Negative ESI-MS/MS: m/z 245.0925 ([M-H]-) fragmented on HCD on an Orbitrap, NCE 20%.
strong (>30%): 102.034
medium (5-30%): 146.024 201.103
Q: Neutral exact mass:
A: 246.1004
Q: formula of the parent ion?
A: C13H13N2O3-
Q: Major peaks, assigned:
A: 201.103 C12H13N2O-
Q: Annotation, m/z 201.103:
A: C12H13N2O-
Q: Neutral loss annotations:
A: CO2 (carbon dioxide) to 201.103
Q: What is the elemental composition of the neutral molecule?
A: C13H14N2O3
Q: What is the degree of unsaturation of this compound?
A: 8
Q: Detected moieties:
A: carboxylic acid, benzene ring
Q: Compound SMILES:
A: CC(C)Cn1nc(C(=O)O)c2ccccc2c1=O
